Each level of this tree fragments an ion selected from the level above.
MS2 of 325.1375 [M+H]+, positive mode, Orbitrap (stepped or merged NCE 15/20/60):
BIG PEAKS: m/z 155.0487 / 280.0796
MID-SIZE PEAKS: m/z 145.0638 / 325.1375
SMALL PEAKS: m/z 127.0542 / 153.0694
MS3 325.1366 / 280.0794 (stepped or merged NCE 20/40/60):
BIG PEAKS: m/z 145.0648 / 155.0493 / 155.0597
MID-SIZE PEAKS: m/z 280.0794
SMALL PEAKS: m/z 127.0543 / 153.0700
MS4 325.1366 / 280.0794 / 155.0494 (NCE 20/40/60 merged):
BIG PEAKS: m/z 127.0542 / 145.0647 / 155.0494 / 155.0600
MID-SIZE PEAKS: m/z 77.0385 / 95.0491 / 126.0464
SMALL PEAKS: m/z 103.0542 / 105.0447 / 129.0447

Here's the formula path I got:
C19H21N2OS+, minus C2H7N gives C17H14NOS+, minus C6H7NS gives C11H7O+
So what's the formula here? C19H20N2OS. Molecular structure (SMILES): CN(C)C(CNC(=O)c1cccc2ccccc12)c1cccs1.
